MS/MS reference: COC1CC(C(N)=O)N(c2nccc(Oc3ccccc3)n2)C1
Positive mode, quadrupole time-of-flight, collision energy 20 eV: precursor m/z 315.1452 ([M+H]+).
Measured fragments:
238.098	7
270.124	100
298.119	11
315.146	12
CCS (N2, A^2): 171.8
